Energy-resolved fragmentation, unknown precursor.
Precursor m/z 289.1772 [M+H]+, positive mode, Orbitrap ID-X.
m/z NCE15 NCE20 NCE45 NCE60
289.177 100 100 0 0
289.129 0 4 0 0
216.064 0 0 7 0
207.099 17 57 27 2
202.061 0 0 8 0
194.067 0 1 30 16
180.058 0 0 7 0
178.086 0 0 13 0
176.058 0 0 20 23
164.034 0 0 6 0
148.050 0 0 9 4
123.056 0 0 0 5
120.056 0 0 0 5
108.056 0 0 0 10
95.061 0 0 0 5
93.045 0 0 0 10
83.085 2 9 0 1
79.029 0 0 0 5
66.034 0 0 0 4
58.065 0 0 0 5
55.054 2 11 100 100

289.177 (C14H21N6O+) is most intense at low collision energy but is overtaken by 55.054 (C4H7+) at high collision energy.
Q: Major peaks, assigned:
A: 207.099 C8H11N6O+; 176.058 C7H6N5O+; 55.054 C4H7+
Q: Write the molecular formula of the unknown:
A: C14H20N6O
Q: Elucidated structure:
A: CN(C(=O)c1n[nH]nc1-c1ccnn1C)C1CC(C)(C)C1
